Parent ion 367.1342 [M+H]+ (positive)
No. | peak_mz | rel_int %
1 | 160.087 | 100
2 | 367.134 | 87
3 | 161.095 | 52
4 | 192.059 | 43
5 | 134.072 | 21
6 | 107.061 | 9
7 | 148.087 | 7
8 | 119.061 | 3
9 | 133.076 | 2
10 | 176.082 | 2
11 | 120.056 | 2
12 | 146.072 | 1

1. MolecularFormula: C18H18N6OS
2. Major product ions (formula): 192.059 C9H10N3S+, 160.087 C9H10N3+, 148.087 C8H10N3+, 134.072 C7H8N3+
3. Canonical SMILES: c1c(C)nc2nc(CSc3nnc(-c4ccc(OC)cc4)[nH]3)cn2c1C
4. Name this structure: 3-[({5,7-dimethylimidazo[1,2-a]pyrimidin-2-yl}methyl)sulfanyl]-5-(4-methoxyphenyl)-4H-1,2,4-triazole
5. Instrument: Bruker timsTOF Pro 2
6. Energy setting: 20/40/60 eV combined
7. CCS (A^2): 188.9
